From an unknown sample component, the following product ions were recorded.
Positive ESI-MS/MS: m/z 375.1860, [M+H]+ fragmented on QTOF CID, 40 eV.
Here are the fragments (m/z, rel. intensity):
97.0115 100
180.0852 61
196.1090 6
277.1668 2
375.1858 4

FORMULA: C19H26N4O2S
SMILES: O=c1cc(N2CCC(O)CC2)cnn1C1CCCN(Cc2cccs2)C1
